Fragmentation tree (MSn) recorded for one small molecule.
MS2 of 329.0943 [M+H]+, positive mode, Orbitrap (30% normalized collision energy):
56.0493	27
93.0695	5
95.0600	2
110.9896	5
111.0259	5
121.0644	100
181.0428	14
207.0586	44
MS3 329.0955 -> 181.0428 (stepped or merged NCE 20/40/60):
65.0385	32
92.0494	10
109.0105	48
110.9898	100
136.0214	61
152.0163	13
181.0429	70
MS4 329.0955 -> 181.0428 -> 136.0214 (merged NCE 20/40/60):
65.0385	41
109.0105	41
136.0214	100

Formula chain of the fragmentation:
C17H17N2O3S+ -(C9H8O2)-> C8H9N2OS+ -(CH3NO)-> C7H6NS+
FORMULA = C17H16N2O3S
SMILES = CC(Oc1ccccc1)C(=O)NCc1cc(-c2cccs2)on1
